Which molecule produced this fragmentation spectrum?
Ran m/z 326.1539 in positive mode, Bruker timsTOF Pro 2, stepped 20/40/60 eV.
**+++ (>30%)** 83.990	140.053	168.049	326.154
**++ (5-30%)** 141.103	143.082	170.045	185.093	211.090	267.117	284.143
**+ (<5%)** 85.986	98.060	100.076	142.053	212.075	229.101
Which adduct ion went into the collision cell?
[M+H]+
Best-fit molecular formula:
C15H23N3O3S
Please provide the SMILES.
CC(=O)NCC1CN(C(=O)c2cnc(C(C)(C)C)s2)CCO1
